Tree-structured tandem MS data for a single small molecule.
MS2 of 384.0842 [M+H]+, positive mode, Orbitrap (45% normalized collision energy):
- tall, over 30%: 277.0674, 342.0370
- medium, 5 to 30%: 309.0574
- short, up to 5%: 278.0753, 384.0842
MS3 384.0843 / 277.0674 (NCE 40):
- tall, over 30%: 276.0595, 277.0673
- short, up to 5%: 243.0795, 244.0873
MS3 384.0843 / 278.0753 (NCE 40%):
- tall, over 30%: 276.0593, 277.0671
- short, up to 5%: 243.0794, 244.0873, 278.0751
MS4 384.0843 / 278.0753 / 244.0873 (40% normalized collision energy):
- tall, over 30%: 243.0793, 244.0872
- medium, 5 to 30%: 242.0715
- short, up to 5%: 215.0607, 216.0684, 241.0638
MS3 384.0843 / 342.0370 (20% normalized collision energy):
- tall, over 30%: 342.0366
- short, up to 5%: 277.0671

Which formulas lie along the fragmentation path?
C19H18N3O2S2+, minus C3H6O2S gives C16H12N3S+, minus H2S gives C16H10N3+
C19H18N3O2S2+, minus C3H6 gives C16H12N3O2S2+
- Which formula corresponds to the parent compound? C19H17N3O2S2
- Suggested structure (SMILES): CC(C)S(=O)(=O)c1ccc2nccc(Nc3ccc4scnc4c3)c2c1
